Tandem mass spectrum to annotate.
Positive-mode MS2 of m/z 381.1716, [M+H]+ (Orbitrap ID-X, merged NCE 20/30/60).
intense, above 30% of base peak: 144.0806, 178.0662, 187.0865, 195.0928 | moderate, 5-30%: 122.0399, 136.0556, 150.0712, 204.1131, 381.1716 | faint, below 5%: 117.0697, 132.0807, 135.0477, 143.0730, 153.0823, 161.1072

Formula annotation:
C21H21FN4O2
Which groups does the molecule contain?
lactam; urea; benzene ring; indole; aryl fluoride
Translate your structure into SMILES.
O=C(NCCc1c[nH]c2ccccc12)NC1CC(=O)N(c2ccc(F)cc2)C1
